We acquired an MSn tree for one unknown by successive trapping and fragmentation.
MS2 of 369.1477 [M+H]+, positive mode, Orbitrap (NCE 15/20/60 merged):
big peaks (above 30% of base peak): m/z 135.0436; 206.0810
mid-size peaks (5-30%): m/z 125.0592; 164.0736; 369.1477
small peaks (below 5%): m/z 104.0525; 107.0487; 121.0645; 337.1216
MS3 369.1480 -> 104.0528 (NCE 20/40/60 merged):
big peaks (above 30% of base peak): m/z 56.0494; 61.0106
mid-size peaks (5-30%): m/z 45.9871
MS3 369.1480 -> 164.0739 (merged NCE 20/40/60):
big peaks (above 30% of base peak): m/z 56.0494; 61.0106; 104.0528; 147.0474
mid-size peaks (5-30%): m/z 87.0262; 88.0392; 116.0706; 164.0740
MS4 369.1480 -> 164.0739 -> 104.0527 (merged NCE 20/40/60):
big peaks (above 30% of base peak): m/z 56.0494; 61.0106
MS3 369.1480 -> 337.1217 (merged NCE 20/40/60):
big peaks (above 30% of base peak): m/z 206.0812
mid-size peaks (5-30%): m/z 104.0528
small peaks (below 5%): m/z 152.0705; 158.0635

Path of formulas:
C17H25N2O5S+ -(C13H15NO5)-> C4H10NS+
C17H25N2O5S+ -(C11H11NO3)-> C6H14NO2S+ -(C2H4O2)-> C4H10NS+
C17H25N2O5S+ -(CH4O)-> C16H21N2O4S+
FORMULA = C17H24N2O5S
SMILES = COC(=O)C(CCSC)NC(=O)CCNC(=O)c1cccc(OC)c1
